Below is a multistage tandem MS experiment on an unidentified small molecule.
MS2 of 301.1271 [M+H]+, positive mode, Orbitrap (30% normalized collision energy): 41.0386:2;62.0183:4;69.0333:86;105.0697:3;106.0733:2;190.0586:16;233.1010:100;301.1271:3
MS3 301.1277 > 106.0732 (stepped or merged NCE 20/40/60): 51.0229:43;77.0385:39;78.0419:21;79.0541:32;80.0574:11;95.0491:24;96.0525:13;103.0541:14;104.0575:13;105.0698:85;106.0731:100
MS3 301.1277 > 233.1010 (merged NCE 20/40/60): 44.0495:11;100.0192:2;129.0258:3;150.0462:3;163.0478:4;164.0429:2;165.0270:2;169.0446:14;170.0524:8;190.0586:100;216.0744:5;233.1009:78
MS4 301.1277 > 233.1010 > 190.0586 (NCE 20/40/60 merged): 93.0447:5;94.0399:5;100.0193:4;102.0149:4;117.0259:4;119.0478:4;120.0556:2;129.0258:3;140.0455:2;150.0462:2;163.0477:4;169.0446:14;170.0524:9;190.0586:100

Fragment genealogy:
C13H16F3N4O+ -(C4H4O)-> C9H12F3N4+ -(C2H5N)-> C7H7F3N3+
Q: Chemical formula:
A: C13H15F3N4O
Q: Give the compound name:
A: 2-(4-cyclopropanecarbonylpiperazin-1-yl)-4-(trifluoromethyl)pyrimidine
Q: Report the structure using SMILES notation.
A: O=C(C1CC1)N1CCN(c2nccc(C(F)(F)F)n2)CC1
